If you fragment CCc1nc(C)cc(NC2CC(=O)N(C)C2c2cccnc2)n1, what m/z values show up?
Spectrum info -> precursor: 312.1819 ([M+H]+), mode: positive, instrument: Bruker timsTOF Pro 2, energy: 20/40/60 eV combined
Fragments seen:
Peak m/z,I(rel)
91.055,13.8
117.058,14.6
118.065,21.2
138.103,59.3
147.092,7.1
175.087,40.1
203.093,9.3
312.182,100.0
Ion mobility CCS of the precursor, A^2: 180.1
